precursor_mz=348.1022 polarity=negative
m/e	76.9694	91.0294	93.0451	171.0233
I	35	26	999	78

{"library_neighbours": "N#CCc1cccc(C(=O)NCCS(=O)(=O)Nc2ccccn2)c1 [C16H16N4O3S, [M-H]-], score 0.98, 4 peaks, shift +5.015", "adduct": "[M-H]-", "candidate_formulas": "C16H19N3O4S (-0.4 ppm), C21H16FNO3 (-5.6 ppm), C11H16F5N3O4 (+9.7 ppm); 86 CHNOPSFCl formulas within 10 ppm", "formula": "C16H19N3O4S", "precursor_ion": "C16H18N3O4S-", "fragments": "171.0233 C6H7N2O2S-, 93.0451 C5H5N2-, 76.9694 CHO2S-", "smiles": "CCOc1ccc(C(=O)NCCS(=O)(=O)Nc2ccccn2)cc1", "name": "4-ethoxy-N-{2-[(pyridin-2-yl)sulfamoyl]ethyl}benzamide", "instrument": "Bruker timsTOF Pro 2", "collision_energy": "40 eV", "ccs": "195.7"}
